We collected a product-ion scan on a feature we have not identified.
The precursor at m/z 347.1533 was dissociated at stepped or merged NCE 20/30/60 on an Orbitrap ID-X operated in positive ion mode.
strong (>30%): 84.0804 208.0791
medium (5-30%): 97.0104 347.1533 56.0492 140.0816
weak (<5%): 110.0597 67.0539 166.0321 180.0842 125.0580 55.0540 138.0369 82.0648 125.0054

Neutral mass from [M+H]+: 347.1533 - 1.0073 = 346.1460 Da.
Of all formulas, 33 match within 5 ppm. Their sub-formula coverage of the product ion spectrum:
C17H22N4O2S -0.9 ppm, 100%
C10H19FN10OS +3.5 ppm, 100%
C14H23FN4O3S -4.2 ppm, 100%
Fragment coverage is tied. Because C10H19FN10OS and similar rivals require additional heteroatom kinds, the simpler C17H22N4O2S is chosen (-0.9 ppm; RDBE 9).
Explained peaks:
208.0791 C11H14NOS+, loss of C6H9N3O
140.0816 C6H10N3O+, loss of C11H13NOS
97.0104 C5H5S+, loss of C12H18N4O2
84.0804 C5H10N+, loss of C12H13N3O2S; tetrahydropyridinium (piperidine type)
56.0492 C3H6N+, loss of C14H17N3O2S
These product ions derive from CN(C)c1nccnc1OC1CCCN(C(=O)Cc2cccs2)C1, molecular formula C17H22N4O2S.
Stereochemistry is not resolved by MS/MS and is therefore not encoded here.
